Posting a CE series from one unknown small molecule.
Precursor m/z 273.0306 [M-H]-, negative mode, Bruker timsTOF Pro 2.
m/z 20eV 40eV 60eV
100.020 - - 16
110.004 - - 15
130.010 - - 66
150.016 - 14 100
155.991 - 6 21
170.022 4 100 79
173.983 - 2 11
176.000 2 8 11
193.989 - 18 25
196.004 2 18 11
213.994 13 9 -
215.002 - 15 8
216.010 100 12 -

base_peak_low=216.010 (C9H5F3NS-); base_peak_high=150.016 (C8H2F2N-)
- Key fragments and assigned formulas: 216.010 C9H5F3NS-; 215.002 C9H4F3NS-; 213.994 C9H3F3NS-; 196.004 C9H4F2NS-; 193.989 C9H2F2NS-; 170.022 C8H3F3N-; 155.991 C9H2NS-; 150.016 C8H2F2N-
- Assigned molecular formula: C11H9F3N2OS
- Candidate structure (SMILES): CNC(=O)CSc1ccc(C#N)c(C(F)(F)F)c1
